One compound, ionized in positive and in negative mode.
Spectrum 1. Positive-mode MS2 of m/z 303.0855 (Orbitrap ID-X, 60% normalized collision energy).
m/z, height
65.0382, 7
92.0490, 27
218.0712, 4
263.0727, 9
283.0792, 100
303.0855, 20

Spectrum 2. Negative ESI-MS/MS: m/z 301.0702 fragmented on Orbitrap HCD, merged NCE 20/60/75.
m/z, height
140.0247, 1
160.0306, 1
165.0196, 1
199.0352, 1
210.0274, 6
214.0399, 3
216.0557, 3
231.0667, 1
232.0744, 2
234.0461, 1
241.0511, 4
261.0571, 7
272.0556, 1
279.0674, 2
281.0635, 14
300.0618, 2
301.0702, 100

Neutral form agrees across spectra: 302.0782 from 303.0855 as [M+H]+; 302.0775 from 301.0702 as [M-H]-.
1. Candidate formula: C15H9F3N4
2. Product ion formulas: from the [M+H]+ precursor, 283.0792 C15H9F2N4+; 263.0727 C15H8FN4+; 218.0712 C14H8N3+
3. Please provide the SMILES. FC(F)(F)c1nc2ccc(-c3nc4ccccc4[nH]3)cc2[nH]1
4. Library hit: 2-(trifluoromethyl)-5,2'-bis(1H-benzimidazole)
